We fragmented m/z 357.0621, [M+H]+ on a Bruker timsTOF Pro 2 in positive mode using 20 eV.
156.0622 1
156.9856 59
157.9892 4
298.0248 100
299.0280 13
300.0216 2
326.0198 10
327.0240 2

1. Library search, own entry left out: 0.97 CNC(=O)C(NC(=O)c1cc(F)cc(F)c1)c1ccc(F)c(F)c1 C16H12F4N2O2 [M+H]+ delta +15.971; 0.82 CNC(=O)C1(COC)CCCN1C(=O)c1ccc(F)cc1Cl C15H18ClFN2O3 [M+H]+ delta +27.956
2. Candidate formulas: C16H12ClF3N2O2 (+2.5 ppm), C14H9ClN8O2 (+3.2 ppm), C19H11ClF2N2O (+5.7 ppm), C11H10ClF5N6 (-7.7 ppm); 142 CHNOPSFCl formulas within 10 ppm
3. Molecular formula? C16H12ClF3N2O2
4. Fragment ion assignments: 326.0198 C15H8ClF3NO2+, 298.0248 C14H8ClF3NO+, 156.9856 C7H3ClFO+
5. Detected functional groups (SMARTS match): amide, benzene ring, aryl fluoride, aryl chloride
6. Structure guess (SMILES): CNC(=O)C(NC(=O)c1ccc(Cl)cc1F)c1ccc(F)c(F)c1
